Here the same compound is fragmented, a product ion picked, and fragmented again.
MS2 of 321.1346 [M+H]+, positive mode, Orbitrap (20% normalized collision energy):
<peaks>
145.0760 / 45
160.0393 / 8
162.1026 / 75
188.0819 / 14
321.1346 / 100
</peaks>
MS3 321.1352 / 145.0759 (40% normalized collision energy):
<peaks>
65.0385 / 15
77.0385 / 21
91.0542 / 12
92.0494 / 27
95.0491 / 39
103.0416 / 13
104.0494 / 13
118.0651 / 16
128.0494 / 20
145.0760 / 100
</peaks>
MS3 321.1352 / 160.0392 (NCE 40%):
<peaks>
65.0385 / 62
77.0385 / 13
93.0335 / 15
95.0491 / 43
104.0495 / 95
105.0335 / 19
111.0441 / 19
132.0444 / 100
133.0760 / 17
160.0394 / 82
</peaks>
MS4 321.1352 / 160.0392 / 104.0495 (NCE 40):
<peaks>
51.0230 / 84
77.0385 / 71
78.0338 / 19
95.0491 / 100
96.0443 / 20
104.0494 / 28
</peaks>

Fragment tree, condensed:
C18H17N4O2+, minus C9H8N2O2 gives C9H9N2+
C18H17N4O2+, minus C9H11N3 gives C9H6NO2+, minus C2O2 gives C7H6N+
formula	C18H16N4O2
smiles	Cn1c(CNC(=O)Cc2noc3ccccc23)nc2ccccc21
